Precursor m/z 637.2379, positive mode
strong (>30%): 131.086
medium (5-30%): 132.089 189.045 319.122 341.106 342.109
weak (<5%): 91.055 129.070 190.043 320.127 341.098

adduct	[2M+H]+
neutral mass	318.1150
formula	C15H18N4O2S
precursor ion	C30H37N8O4S2+
smiles	c1nnc(S(C)=O)n1CC(=O)NC(c1ccccc1)C1CC1
instrument	Bruker timsTOF Pro 2
collision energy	40 eV
ccs	241.3
